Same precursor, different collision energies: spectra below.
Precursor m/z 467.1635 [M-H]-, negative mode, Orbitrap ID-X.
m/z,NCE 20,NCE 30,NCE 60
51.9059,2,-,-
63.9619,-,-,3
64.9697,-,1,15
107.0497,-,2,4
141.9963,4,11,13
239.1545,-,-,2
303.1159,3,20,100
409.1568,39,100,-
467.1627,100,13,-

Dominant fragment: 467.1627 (C25H27N2O5S-) at low energy, 303.1159 (C16H19N2O2S-) at high energy.
Q: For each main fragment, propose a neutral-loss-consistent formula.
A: 409.1568 C23H25N2O3S-, 303.1159 C16H19N2O2S-, 141.9963 C5H4NO2S-, 64.9697 HO2S-
Q: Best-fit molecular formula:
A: C25H28N2O5S
Q: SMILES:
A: CC(C)(C)c1ccc(CN(Cc2cccc(OCC(=O)O)c2)S(=O)(=O)c2cccnc2)cc1
Q: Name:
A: Evatanepag
